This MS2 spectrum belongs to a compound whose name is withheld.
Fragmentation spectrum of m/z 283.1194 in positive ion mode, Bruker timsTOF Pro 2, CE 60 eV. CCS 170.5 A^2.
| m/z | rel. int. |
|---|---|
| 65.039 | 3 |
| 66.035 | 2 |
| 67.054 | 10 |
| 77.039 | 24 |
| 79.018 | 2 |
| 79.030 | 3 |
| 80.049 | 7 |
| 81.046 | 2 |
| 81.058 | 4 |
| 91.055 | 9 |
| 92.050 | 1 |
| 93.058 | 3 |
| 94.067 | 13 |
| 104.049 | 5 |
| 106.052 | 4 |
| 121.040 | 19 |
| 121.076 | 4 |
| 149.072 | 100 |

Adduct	[M+H]+
Formula	C15H14N4O2
Smiles	N#Cc1ccc(O)c(NC(=O)c2[nH]nc3c2CCCC3)c1
